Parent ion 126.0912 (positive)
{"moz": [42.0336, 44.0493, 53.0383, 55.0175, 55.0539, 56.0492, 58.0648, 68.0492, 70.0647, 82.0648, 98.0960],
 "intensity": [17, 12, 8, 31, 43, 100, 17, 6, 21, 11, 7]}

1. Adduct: [M+H-H2O]+
2. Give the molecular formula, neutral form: C7H13NO2
3. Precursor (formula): C7H12NO+
4. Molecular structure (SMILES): CC1NCCCC1C(=O)O
5. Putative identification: 2-Methylpiperidine-3-carboxylic acid
6. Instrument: Orbitrap ID-X
7. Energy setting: 60% (normalized)
